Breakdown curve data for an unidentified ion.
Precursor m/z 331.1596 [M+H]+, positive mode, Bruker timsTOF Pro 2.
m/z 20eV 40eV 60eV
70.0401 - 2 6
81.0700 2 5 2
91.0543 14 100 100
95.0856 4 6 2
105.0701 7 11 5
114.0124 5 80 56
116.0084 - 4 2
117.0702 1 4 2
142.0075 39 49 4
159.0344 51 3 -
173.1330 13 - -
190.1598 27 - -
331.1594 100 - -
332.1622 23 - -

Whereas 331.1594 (C17H23N4OS+) is the most intense fragment under gentle conditions, 91.0543 (C7H7+) prevails under harsh ones.
For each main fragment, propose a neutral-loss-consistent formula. 190.1598 C13H20N+; 173.1330 C13H17+; 159.0344 C4H7N4OS+; 142.0075 C4H4N3OS+; 114.0124 C3H4N3S+; 105.0701 C8H9+; 91.0543 C7H7+. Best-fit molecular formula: C17H22N4OS. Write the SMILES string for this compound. O=C(CSc1nnc[nH]1)NC1CCCCC1Cc1ccccc1.
